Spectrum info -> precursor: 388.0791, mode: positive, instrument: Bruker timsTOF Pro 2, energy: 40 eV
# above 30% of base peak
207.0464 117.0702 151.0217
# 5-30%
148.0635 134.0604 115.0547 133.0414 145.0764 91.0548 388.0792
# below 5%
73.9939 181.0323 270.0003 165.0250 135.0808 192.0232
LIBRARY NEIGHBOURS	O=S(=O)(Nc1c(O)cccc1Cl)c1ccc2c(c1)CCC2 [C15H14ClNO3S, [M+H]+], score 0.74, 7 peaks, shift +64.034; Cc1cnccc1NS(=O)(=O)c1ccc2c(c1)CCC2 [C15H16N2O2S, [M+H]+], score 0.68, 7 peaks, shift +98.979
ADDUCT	[M+H]+
NEUTRAL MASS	387.0711
FORMULA	C18H17N3O3S2
FRAGMENTS	181.0323 C9H9O2S+; 151.0217 C8H7OS+; 117.0702 C9H9+; 115.0547 C9H7+; 91.0548 C7H7+
SMILES	COc1ccc(-c2nnc(NS(=O)(=O)c3ccc4c(c3)CCC4)s2)cc1
